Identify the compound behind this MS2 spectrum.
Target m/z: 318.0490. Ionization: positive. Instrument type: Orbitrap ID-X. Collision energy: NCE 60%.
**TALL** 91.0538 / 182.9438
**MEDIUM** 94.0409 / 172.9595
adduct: [M+H]+
neutral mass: 317.0415
precursor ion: C16H17BrNO+
formula: C16H16BrNO
groups: amide; benzene ring; aryl bromide
smiles: O=C(NCCCc1ccccc1)c1ccc(Br)cc1
